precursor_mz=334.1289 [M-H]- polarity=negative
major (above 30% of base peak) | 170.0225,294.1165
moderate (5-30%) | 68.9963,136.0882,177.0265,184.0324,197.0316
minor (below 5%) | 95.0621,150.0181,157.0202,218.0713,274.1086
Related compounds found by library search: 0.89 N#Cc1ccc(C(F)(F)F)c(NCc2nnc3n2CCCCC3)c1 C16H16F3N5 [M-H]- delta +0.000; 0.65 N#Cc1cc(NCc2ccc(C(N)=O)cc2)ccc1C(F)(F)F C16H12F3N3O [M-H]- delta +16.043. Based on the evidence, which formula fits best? C16H16F3N5. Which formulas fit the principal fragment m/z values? 294.1165 C16H13FN5-, 170.0225 C8H3F3N-, 136.0882 C7H10N3-. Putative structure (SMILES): N#Cc1cc(NCc2nnc3n2CCCCC3)ccc1C(F)(F)F. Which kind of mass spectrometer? Bruker timsTOF Pro 2. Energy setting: 40 eV. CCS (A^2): 172.5.
